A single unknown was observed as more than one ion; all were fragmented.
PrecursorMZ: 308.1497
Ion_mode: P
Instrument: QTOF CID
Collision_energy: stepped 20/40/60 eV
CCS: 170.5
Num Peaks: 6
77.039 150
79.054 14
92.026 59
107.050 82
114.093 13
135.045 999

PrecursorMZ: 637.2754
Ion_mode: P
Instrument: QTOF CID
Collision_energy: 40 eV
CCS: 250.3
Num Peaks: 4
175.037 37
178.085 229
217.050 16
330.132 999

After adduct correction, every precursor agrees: 307.1424 from 308.1497 as [M+H]+, 307.1431 from 637.2754 as [2M+Na]+.
{"formula": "C16H21NO5", "fragments": "from the [2M+Na]+ precursor, 330.132 C16H21NNaO5+, 178.085 C8H13NNaO2+, 175.037 C8H8NaO3+", "smiles": "C1COCCC1N(CCC(=O)O)C(=O)c1ccc(OC)cc1"}
